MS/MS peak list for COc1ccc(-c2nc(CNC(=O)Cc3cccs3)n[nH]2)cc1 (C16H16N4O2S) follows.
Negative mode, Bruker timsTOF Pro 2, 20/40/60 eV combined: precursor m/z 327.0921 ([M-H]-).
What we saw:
strong (>30%): 203.0941 188.0706 118.0302
medium (5-30%): 327.0928
weak (<5%): 130.0296 172.0515 131.0376
